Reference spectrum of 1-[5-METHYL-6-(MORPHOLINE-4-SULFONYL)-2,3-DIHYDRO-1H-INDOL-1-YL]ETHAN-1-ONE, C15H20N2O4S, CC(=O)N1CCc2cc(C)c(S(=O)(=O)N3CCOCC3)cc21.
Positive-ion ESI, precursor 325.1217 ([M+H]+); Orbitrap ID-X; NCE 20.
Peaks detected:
86.060(26), 132.081(8), 138.071(4), 174.091(15), 175.099(3), 192.102(100), 202.097(13), 238.053(6), 256.064(26), 325.122(59)
